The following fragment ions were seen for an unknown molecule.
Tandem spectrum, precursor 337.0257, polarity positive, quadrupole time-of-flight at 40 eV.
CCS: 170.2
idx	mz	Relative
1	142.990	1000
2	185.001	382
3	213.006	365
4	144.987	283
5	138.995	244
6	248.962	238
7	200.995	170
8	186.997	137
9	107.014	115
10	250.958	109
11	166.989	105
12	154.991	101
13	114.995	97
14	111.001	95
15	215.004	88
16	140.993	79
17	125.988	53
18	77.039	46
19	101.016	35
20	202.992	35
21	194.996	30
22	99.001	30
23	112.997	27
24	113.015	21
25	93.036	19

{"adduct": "[M+H]+", "formula": "C11H13ClN2O6S", "smiles": "CN(CC(N)=O)S(=O)(=O)c1ccc(OCC(=O)O)c(Cl)c1"}
